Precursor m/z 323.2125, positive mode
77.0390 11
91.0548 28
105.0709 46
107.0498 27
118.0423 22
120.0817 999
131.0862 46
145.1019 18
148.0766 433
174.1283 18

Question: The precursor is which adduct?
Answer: [M+H]+
Question: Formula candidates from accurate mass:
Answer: C21H26N2O (+2.2 ppm), C19H31O2P (-2.9 ppm), C11H27FN8S (-3.5 ppm), C15H28F2N2O3 (-4.9 ppm), C17H32ClFO2 (-7.0 ppm); 17 CHNOPSFCl formulas within 10 ppm
Question: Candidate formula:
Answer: C21H26N2O
Question: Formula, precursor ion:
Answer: C21H27N2O+
Question: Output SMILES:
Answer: CNC(=O)c1ccc(CN2CCCC(c3ccccc3)CC2)cc1
Question: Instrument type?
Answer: Bruker timsTOF Pro 2
Question: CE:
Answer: 40 eV
Question: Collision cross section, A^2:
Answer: 179.4
